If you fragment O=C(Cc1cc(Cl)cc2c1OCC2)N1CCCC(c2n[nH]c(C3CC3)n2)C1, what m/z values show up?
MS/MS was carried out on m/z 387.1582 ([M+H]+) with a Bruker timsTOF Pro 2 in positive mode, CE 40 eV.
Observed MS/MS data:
tall [> 30 %]: 167.026 193.145
medium [5–30 %]: 162.103 164.119 191.130
short [≤ 5 %]: 176.119 369.149 387.160
